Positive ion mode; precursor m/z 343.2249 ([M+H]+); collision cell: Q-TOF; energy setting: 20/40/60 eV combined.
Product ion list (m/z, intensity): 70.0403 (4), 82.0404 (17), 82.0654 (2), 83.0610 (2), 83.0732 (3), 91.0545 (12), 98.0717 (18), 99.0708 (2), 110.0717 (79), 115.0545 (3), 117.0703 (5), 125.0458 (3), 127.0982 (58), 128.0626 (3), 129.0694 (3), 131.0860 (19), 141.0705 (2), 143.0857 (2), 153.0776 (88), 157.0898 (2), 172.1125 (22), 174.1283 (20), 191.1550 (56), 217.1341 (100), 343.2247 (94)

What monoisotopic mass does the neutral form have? 342.2168
What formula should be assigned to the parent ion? C18H27N6O+
Exercise: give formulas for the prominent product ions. 217.1341 C13H17N2O+; 191.1550 C12H19N2+; 153.0776 C6H9N4O+; 127.0982 C5H11N4+; 110.0717 C5H8N3+
Formula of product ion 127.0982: C5H11N4+
Assign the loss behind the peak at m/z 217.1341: C5H10N4
Substructure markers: 91.0545 = benzyl/tropylium
What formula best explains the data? C18H26N6O
Degrees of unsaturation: 9
Substructures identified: tertiary amine; urea; benzene ring; pyrrolidine
Which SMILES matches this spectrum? CCn1cnnc1CNC(=O)NCC1CN(C)CC1c1ccccc1
